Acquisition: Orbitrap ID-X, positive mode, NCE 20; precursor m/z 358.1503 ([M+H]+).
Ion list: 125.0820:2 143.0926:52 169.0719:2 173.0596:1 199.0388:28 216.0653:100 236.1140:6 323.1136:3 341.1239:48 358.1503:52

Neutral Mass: 357.1437
Precursor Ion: C17H20N5O4+
Fragments: 341.1239 C17H17N4O4+, 236.1140 C10H14N5O2+, 216.0653 C12H10NO3+, 199.0388 C12H7O3+, 143.0926 C5H11N4O+
Neutral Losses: H3N (ammonia) to 341.1239
Formula: C17H19N5O4
Rdbe: 11
Groups: amide, alcohol, benzene ring
Smiles: CC1=C(C(N)=O)C(c2ccc3c(c2)OCO3)n2nc(CCCO)nc2N1
